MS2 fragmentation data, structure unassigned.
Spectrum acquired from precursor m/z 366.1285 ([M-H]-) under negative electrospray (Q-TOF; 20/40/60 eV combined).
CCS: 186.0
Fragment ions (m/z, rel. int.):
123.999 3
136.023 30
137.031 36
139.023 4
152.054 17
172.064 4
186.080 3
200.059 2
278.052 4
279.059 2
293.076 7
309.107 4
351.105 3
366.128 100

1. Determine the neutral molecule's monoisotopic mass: 367.1354
2. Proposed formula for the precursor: C20H20N3O2S-
3. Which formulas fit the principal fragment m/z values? 351.105 C19H17N3O2S-; 172.064 C10H8N2O-; 152.054 C8H10NS-; 137.031 C7H7NS-; 136.023 C7H6NS-
4. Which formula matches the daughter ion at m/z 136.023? C7H6NS-
5. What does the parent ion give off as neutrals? CH3 (a methyl radical) to 351.105
6. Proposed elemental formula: C20H21N3O2S
7. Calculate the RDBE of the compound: 12
8. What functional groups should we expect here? amide, methoxy, thioether, benzene ring, imidazole
9. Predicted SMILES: COc1cccc(-c2nc(C(=O)N(C)c3cccc(SC)c3)c(C)[nH]2)c1
